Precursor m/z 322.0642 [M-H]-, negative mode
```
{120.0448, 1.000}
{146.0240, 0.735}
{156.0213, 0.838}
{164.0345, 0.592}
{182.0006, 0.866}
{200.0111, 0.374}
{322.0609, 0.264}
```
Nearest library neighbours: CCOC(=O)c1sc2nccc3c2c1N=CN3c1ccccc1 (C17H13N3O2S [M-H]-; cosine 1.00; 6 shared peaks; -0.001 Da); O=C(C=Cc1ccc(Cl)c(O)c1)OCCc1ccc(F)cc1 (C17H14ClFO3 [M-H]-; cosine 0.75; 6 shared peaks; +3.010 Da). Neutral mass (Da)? 323.0724. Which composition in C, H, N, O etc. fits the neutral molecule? C16H15ClFNO3. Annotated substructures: phenol; carbamate; benzene ring; aryl fluoride; aryl chloride. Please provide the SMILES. O=C(NCc1ccc(Cl)c(O)c1)OCCc1ccc(F)cc1. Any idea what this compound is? 4-FLUOROPHENETHYL 4-CHLORO-3-HYDROXYBENZYLCARBAMATE. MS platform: Orbitrap ID-X. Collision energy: NCE 30%.
